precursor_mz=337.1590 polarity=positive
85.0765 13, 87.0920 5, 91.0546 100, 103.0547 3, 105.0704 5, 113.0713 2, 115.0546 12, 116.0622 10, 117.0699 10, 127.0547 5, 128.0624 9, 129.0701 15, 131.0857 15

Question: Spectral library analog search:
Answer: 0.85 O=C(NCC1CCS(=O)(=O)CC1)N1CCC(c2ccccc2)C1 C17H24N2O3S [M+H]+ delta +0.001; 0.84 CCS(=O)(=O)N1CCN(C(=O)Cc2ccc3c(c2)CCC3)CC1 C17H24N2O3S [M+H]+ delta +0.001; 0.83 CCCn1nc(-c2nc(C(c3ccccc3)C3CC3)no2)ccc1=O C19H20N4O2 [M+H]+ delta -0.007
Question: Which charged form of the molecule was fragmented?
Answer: [M+H]+
Question: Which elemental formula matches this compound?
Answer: C17H24N2O3S
Question: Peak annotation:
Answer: 131.0857 C10H11+, 129.0701 C10H9+, 115.0546 C9H7+, 91.0546 C7H7+, 85.0765 C4H9N2+
Question: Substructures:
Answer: amide, sulfonamide, benzene ring, piperazine
Question: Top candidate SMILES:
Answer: CS(=O)(=O)N1CCN(C(=O)CC2CC2Cc2ccccc2)CC1
Question: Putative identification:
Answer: rac-2-[(1R,2R)-2-benzylcyclopropyl]-1-(4-methanesulfonylpiperazin-1-yl)ethan-1-one
Question: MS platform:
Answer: Bruker timsTOF Pro 2
Question: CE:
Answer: 60 eV
Question: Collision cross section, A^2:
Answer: 174.7
